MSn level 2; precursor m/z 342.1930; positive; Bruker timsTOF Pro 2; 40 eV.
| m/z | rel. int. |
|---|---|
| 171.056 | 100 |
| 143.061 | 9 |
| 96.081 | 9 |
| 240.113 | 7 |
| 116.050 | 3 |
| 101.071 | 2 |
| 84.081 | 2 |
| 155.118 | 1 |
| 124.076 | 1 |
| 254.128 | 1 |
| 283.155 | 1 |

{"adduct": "[M+H]+", "formula": "C18H23N5O2", "smiles": "CNC(=O)CN1CCC(NC(=O)c2ccc(-n3cccn3)cc2)CC1"}
